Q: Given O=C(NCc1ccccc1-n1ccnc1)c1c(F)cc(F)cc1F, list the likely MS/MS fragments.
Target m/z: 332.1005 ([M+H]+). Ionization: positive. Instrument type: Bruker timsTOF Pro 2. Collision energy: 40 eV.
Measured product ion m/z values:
strong (>30%): 130.0657 157.0767 159.0059
medium (5-30%): 103.0549 156.0689 332.1015
weak (<5%): 116.0502 314.0906
